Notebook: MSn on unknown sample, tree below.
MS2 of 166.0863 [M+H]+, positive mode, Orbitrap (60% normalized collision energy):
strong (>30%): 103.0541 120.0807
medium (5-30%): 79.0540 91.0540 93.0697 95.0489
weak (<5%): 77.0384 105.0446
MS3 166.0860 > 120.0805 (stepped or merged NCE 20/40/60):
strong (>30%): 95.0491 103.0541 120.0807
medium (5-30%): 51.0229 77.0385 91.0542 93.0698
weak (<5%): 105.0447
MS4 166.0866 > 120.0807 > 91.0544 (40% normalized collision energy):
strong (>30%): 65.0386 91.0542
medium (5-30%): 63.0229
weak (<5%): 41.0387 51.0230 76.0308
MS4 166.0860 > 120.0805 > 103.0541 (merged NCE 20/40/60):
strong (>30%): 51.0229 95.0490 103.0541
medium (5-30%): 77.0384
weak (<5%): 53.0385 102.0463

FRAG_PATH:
C9H12NO2+ -(CH2O2)-> C8H10N+ -(CH3N)-> C7H7+
C9H12NO2+ -(CH2O2)-> C8H10N+ -(H3N)-> C8H7+
{"formula": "C9H11NO2", "smiles": "NC(Cc1ccccc1)C(=O)O", "name": "phenylalanine"}
